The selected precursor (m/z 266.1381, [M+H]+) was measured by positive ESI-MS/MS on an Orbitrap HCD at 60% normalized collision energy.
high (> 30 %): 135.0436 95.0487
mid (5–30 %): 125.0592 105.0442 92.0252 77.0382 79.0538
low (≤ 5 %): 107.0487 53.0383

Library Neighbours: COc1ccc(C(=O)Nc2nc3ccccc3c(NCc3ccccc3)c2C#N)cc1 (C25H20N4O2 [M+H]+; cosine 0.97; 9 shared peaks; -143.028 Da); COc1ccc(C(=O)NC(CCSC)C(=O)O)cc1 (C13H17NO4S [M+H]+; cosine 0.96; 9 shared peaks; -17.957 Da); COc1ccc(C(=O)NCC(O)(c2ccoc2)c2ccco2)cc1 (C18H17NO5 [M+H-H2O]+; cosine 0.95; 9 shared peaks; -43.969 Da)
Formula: C14H19NO4
Precursor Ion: C14H20NO4+
Groups: carboxylic acid; amide; methoxy; benzene ring
Smiles: COc1ccc(C(=O)NC(CC(C)C)C(=O)O)cc1
